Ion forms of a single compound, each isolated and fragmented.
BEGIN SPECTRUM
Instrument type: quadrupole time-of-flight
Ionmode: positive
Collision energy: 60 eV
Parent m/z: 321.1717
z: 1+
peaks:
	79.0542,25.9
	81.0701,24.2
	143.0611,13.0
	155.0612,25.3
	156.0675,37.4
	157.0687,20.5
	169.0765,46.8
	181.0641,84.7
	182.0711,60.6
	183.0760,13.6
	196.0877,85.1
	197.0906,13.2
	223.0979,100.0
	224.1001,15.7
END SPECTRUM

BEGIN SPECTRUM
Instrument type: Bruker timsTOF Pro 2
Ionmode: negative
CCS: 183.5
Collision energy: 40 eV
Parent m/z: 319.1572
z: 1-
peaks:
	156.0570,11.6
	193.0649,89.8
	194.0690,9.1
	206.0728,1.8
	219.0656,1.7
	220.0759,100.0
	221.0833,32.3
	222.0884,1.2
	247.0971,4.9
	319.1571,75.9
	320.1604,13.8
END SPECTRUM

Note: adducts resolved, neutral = 320.1644 from 321.1717 as [M+H]+, 320.1645 from 319.1572 as [M-H]-.
{"formula": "C19H20N4O", "fragments": "from the [M+H]+ precursor, 223.0979 C13H11N4+; 196.0877 C12H10N3+; 81.0701 C6H9+; 79.0542 C6H7+", "smiles": "Cc1cc(NC2CCC(O)CC2)n2c(nc3ccccc32)c1C#N"}
